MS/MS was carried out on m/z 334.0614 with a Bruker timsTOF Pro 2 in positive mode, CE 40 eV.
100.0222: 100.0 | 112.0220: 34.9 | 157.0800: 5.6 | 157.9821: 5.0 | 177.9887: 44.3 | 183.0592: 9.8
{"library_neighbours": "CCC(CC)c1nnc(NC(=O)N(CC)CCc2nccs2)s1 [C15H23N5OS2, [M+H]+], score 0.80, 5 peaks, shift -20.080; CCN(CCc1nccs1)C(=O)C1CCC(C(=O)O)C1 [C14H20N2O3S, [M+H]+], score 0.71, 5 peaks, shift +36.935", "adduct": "[M+H]+", "candidate_formulas": "C18H8FN3O3 (-2.5 ppm), C13H11N5O4S (+2.8 ppm), C11H13F2N5OS2 (+3.5 ppm), C9H15F3N3O3PS (+5.2 ppm), C10H12F5N3O2S (-8.8 ppm); 87 CHNOPSFCl formulas within 10 ppm", "formula": "C11H13F2N5OS2", "rdbe": "7", "smiles": "CCN(CCc1nccs1)C(=O)Nc1nnc(C(F)F)s1"}
